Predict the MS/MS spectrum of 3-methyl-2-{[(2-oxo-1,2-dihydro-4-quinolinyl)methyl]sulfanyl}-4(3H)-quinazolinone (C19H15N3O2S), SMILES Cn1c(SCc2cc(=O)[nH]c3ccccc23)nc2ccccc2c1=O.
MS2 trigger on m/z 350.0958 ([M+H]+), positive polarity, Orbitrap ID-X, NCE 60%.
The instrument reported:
#m/z,Relative intensity
190.0318,0.41
178.0052,1.00
161.0708,0.18
150.0104,0.25
130.0648,0.87
